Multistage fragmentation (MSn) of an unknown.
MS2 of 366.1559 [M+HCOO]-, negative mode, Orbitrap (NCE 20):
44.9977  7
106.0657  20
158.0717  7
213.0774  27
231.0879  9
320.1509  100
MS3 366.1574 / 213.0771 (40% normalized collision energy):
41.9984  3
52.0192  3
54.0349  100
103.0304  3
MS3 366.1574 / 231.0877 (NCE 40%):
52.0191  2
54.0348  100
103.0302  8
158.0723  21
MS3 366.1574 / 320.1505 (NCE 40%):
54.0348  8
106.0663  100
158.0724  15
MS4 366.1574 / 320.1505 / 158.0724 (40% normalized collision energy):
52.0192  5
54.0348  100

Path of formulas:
C19H20N5O3-, minus C8H11NO2 gives C11H9N4O-
C19H20N5O3-, minus CH2O2 gives C18H18N5O-, minus C9H10N2O gives C9H8N3-
Formula	C18H19N5O
Smiles	Cc1ccccc1NC(=O)NCc1cc(-c2ccncc2)nn1C
